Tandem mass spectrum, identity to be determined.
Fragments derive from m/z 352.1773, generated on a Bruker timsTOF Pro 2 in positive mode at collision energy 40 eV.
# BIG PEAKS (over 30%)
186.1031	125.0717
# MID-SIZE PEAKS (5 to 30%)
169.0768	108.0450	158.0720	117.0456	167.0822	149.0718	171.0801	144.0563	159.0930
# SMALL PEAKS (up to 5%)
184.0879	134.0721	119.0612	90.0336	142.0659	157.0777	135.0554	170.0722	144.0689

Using [M+H]+, the arithmetic 352.1773 - 1.0073 gives 351.1700 Da for M.
40 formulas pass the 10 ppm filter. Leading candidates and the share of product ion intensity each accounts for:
C19H21N5O2 +1.4 ppm, 100%
C14H22ClN9 +3.9 ppm, 100%
C17H20F3N5 +8.4 ppm, 100%
Coverage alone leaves C19H21N5O2 and C14H22ClN9 tied. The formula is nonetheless C19H21N5O2 (+1.4 ppm, RDBE 12).
Observed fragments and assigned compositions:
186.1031 C11H12N3+, loss of C8H10N2O2
169.0768 C11H9N2+, loss of C8H13N3O2
167.0822 C8H11N2O2+, loss of C11H11N3
158.0720 C9H8N3+, loss of C10H14N2O2
149.0718 C8H9N2O+, loss of C11H13N3O
144.0563 C8H6N3+, loss of C11H16N2O2
125.0717 C6H9N2O+, loss of C13H13N3O
117.0456 C7H5N2+, loss of C12H17N3O2
108.0450 C6H6NO+, loss of C13H16N4O
Bond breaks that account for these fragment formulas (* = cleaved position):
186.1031 *C1CCN(c2nccc(C)c2C#N)C1
167.0822 *Oc1ccnc(CNC(C)=O)c1
149.0718 *c1ccnc(CNC(C)=O)c1
125.0717 *NCc1cc(O*)ccn1
The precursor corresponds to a C19H21N5O2 species with structure N(Cc1cc(OC2CCN(c3nccc(C)c3C#N)C2)ccn1)C(C)=O.
Mirror-image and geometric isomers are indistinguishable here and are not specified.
